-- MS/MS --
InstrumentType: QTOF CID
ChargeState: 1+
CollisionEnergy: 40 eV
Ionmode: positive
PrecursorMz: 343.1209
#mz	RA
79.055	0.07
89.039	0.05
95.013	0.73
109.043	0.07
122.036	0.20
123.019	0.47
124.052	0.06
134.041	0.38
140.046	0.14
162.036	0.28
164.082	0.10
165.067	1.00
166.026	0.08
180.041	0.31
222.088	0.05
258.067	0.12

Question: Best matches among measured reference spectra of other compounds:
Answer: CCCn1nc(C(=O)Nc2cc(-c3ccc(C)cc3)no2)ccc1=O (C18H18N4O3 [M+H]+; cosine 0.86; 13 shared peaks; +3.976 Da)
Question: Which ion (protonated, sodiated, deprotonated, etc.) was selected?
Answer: [M+H]+
Question: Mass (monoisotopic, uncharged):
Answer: 342.1128
Question: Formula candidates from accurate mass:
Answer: C10H21ClFN6O2P (0.0 ppm), C9H22N6O4S2 (-2.3 ppm), C17H15FN4O3 (+2.4 ppm); 74 CHNOPSFCl formulas within 10 ppm
Question: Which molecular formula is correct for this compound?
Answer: C17H15FN4O3
Question: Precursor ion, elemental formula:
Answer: C17H16FN4O3+
Question: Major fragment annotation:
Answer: 164.082 C8H10N3O+; 162.036 C9H5FNO+; 134.041 C8H5FN+
Question: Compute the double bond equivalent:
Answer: 12
Question: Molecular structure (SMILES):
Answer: c1(NC(=O)c2ccc(=O)n(CCC)n2)cc(-c2ccccc2F)no1
